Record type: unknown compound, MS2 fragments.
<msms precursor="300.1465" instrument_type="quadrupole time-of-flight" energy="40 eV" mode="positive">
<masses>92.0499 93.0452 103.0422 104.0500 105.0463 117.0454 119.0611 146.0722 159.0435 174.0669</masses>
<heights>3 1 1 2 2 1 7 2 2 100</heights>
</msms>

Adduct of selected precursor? [M+H]+. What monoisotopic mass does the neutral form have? 299.1382. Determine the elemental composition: C15H17N5O2. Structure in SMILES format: Cc1cc(CN(C)C(=O)c2cnn(C)c2-n2cccc2)no1.
